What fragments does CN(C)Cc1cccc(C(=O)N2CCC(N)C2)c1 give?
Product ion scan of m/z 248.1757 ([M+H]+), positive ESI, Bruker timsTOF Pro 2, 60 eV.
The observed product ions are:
strong (>30%): 91.0553
medium (5-30%): 119.0501 103.0548 89.0388
weak (<5%): 90.0475 79.0554 77.0391
Collision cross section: 167.4
